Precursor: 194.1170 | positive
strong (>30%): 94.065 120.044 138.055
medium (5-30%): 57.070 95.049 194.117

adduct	[M+H]+
formula	C11H15NO2
fragments	138.055 C7H8NO2+; 120.044 C7H6NO+; 94.065 C6H8N+
instrument	Orbitrap ID-X
collision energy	NCE 30
